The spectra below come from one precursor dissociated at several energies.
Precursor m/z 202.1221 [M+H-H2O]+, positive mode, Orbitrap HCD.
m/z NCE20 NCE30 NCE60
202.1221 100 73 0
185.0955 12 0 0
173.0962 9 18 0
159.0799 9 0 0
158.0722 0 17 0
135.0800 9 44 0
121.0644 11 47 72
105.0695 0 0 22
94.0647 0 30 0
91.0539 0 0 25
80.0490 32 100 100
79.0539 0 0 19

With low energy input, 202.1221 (C13H16NO+) is the prominent product ion; with high energy input, 80.0490 (C5H6N+) is.
Major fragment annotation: 185.0955 C13H13O+, 173.0962 C12H13O+, 158.0722 C11H10O+, 135.0800 C9H11O+, 121.0644 C8H9O+, 105.0695 C8H9+, 94.0647 C6H8N+, 91.0539 C7H7+. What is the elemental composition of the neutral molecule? C13H17NO2. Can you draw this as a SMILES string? COc1ccc(C(=O)C2CCNCC2)cc1.
